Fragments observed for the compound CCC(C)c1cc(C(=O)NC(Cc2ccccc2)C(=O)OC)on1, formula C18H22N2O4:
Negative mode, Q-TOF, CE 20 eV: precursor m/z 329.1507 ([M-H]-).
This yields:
Large, >30% at m/z 189.043 [C10H7NO3-] 204.066 [C11H10NO3-].
Medium, 5-30% at m/z 162.079 297.124 [C17H17N2O3-] 329.151 [C18H21N2O4-].
CCS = 189.5
